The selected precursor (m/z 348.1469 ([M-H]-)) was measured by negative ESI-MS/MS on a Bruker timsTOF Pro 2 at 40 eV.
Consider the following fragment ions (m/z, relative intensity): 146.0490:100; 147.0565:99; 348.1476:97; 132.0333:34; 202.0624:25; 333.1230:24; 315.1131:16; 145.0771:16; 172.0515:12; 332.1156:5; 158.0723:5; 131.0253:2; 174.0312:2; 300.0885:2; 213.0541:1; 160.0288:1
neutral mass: 349.1539
precursor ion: C19H18N5O2-
fragments: 333.1230 C18H15N5O2-, 315.1131 C18H13N5O-, 202.0624 C10H8N3O2-, 147.0565 C8H7N2O-, 145.0771 C9H9N2-
neutral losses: CH3 (a methyl radical) to 333.1230
formula: C19H19N5O2
rdbe: 13
groups: amide; benzene ring; imidazole
smiles: Cc1cccc2nc(CNC(=O)c3ccc4c(c3)[nH]c(=O)n4C)n(C)c12
